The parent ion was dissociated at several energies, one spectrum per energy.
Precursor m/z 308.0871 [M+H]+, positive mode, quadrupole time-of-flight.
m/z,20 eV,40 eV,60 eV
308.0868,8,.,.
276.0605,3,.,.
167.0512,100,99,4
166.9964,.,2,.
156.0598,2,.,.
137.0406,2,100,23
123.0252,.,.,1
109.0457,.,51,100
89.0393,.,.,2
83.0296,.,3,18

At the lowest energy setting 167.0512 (C9H8FO2+) is the base peak; at the highest, 109.0457 (C7H6F+) is.
formula: C14H14FN3O2S
smiles: O=C(OC)c1cc(F)ccc1CSc1nncn1C1CC1
name: methyl 2-{[(4-cyclopropyl-4H-1,2,4-triazol-3-yl)sulfanyl]methyl}-5-fluorobenzoate
